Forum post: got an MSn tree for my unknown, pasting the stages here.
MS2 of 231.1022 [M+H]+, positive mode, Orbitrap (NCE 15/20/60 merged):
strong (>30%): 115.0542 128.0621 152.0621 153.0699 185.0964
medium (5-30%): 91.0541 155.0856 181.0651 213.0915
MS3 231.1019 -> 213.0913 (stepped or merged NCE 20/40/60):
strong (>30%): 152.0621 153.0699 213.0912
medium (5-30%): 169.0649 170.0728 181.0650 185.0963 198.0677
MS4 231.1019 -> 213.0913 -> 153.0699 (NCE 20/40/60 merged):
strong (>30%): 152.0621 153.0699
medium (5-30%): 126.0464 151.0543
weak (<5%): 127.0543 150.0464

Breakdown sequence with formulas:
C14H15O3+ -(H2O)-> C14H13O2+ -(C2H4O2)-> C12H9+
1. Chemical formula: C14H14O3
2. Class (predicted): Phenylpropanoids and polyketides / Kavalactones
3. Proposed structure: COC1=CC(=O)OC(C=Cc2ccccc2)C1
4. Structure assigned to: Kawain
